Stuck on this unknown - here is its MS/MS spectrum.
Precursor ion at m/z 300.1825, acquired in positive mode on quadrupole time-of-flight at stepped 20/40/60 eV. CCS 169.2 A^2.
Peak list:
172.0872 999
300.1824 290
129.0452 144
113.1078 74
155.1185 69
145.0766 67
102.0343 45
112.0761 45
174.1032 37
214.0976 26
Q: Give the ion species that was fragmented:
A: [M+H]+
Q: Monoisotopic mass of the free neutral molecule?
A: 299.1746
Q: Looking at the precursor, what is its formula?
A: C16H22N5O+
Q: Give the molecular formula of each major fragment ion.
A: 172.0872 C10H10N3+; 155.1185 C8H15N2O+; 129.0452 C8H5N2+; 113.1078 C6H13N2+; 112.0761 C6H10NO+
Q: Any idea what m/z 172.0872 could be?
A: C10H10N3+
Q: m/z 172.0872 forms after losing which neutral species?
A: C6H12N2O
Q: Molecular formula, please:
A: C16H21N5O
Q: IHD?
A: 9
Q: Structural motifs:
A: amide, tertiary amine, aniline nitrogen, benzene ring, piperazine
Q: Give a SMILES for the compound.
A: CC(=O)N1CCN(CCNc2cnc3ccccc3n2)CC1
